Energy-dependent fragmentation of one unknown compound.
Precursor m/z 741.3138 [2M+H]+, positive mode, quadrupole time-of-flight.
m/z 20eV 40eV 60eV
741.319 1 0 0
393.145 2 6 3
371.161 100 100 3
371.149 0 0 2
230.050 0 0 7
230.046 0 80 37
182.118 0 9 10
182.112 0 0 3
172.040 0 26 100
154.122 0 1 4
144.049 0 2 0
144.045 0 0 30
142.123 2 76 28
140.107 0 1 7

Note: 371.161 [C20H23N2O5+] is the top peak at low CE, replaced by 172.040 [C10H6NO2+] once the energy is high.
- What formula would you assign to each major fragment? 371.161 C20H23N2O5+, 230.046 C12H8NO4+, 172.040 C10H6NO2+, 144.045 C9H6NO+, 142.123 C8H16NO+
- Assigned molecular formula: C20H22N2O5
- SMILES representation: O=C(OCC(=O)N1CCOC2CCCCC21)c1cc2ccccc2c(=O)[nH]1
